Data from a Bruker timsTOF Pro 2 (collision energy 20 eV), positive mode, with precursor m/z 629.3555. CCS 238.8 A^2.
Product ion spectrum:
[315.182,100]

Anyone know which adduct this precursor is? [2M+H]+. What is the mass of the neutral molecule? 314.1743. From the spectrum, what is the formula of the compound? C17H22N4O2. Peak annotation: 315.182 C17H23N4O2+.
